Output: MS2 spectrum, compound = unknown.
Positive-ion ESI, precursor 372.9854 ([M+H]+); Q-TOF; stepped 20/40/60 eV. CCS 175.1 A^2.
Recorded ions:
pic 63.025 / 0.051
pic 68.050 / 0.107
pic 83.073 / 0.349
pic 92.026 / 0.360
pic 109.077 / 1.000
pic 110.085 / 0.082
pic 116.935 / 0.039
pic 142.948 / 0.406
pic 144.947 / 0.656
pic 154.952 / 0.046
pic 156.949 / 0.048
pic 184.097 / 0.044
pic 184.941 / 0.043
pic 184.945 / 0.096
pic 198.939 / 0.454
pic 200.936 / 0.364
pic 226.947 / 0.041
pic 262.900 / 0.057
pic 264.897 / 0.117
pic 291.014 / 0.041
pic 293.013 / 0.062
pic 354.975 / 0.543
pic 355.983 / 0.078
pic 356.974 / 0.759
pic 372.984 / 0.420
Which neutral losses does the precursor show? H2O (water) to 354.975. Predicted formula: C13H13BrN2O4S. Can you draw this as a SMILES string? C1CN(S(=O)(=O)c2ccc(C(=O)O)c(Br)c2)CCC1C#N.
